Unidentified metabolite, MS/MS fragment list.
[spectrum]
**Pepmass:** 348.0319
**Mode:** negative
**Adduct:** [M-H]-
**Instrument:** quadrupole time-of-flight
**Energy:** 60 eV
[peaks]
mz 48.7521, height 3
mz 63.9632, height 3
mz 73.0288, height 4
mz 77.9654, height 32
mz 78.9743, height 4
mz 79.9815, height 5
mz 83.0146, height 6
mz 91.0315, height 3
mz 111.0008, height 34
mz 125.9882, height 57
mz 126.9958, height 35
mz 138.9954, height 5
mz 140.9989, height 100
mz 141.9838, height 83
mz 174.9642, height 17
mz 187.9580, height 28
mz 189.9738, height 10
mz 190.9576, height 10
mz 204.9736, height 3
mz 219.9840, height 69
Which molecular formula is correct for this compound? C13H16ClNO6S. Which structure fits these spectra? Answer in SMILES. O=S(=O)(c1ccc(Cl)cc1OC)N1CCOC(CC(=O)O)C1.
